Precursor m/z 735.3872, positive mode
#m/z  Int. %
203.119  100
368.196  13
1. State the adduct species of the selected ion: [2M+H]+
2. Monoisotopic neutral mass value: 367.1896
3. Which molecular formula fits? C21H25N3O3
4. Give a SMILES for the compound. CCOc1ccccc1NC(=O)C(C)Nc1cccc(N2CCCC2=O)c1
5. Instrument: Bruker timsTOF Pro 2
6. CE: 40 eV
7. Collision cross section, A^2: 268.2
